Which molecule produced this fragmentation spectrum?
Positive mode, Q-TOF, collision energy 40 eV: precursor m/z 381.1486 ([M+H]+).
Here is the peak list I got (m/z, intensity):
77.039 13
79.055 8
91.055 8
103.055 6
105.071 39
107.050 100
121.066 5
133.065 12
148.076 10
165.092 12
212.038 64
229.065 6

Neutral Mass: 380.1406
Precursor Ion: C18H25N2O5S+
Diagnostic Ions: 77.039 = phenyl
Formula: C18H24N2O5S
Rdbe: 8
Groups: methoxy; tertiary amine; sulfonamide; benzene ring; pyrrolidine; furan
Smiles: c1cc(S(N)(=O)=O)ccc1OCCN1CCCC1c1ccc(COC)o1
Name: 4-(2-{2-[5-(methoxymethyl)furan-2-yl]pyrrolidin-1-yl}ethoxy)benzene-1-sulfonamide
